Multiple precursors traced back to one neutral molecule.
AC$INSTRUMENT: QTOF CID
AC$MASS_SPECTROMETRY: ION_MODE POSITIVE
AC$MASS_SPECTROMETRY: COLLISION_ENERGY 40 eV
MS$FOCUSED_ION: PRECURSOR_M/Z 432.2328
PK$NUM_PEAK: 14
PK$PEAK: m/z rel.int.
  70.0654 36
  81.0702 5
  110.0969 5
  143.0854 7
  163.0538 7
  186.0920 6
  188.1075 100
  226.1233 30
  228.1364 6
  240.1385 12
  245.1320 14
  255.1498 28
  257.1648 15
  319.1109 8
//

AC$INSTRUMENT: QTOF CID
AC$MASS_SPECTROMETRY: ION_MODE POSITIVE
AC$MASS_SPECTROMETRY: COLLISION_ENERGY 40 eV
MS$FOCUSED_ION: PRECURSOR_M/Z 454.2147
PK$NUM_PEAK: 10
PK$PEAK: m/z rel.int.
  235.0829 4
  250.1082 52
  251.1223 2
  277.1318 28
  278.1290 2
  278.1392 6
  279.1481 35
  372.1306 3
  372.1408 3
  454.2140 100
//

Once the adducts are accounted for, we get 431.2255 from 432.2328 as [M+H]+, 431.2255 from 454.2147 as [M+Na]+.
Q: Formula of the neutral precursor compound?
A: C23H33N3O3S
Q: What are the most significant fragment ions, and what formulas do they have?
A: from the [M+H]+ precursor, 257.1648 C16H21N2O+; 255.1498 C16H19N2O+; 226.1233 C15H16NO+; 188.1075 C12H14NO+; 70.0654 C4H8N+
Q: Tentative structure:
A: CC(C)c1oc(C2CCCN2S(=O)(=O)N(C)C2CCCCC2)nc1-c1ccccc1
